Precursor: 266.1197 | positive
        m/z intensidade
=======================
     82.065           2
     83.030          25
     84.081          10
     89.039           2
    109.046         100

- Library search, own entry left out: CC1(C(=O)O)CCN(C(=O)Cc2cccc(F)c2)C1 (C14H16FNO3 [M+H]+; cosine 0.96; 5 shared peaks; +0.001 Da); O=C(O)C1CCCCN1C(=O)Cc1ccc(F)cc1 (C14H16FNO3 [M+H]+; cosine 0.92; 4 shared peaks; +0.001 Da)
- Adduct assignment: [M+H]+
- Top-ranked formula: C14H16FNO3
- For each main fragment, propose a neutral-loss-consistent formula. 109.046 C7H6F+; 84.081 C5H10N+
- RDB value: 7
- SMILES: CC1(C(=O)O)CCN(C(=O)Cc2ccc(F)cc2)C1
- Proper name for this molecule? 1-[2-(4-fluorophenyl)acetyl]-3-methylpyrrolidine-3-carboxylic acid
- Instrument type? Bruker timsTOF Pro 2
- CE: 60 eV
